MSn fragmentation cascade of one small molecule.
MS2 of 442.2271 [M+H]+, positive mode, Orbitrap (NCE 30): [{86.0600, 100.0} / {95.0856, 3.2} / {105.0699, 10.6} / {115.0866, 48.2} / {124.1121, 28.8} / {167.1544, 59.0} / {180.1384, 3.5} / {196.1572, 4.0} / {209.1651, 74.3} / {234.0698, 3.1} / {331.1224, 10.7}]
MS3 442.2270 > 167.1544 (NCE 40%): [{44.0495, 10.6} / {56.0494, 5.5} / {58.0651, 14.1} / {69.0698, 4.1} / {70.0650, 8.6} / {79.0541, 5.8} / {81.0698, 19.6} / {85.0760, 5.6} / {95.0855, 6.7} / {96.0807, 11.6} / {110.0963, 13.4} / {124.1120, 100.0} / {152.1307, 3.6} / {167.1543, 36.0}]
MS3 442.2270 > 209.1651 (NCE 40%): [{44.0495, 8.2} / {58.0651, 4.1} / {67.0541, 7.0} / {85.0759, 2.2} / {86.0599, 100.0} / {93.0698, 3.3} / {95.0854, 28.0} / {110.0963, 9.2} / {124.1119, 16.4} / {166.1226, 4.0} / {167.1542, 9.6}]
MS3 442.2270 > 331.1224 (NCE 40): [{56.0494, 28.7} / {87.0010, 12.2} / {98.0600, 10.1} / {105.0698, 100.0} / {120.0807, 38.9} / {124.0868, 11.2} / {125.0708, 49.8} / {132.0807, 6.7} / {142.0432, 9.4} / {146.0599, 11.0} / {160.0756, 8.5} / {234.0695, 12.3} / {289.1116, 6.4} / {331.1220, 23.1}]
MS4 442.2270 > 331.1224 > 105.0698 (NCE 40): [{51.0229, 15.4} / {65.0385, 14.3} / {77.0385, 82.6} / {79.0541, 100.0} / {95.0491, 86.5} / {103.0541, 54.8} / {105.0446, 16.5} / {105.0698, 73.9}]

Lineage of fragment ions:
C23H32N5O2S+ -(C13H13N3O2S)-> C10H19N2+
C23H32N5O2S+ -(C11H11N3OS)-> C12H21N2O+
C23H32N5O2S+ -(C7H13N)-> C16H19N4O2S+ -(C8H10N4O2S)-> C8H9+
Question: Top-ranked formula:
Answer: C23H31N5O2S
Question: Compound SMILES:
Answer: CC(=O)N1CCN(Cc2nnc(C(=O)NCc3ccc(C)cc3)s2)CC12CCCCC2
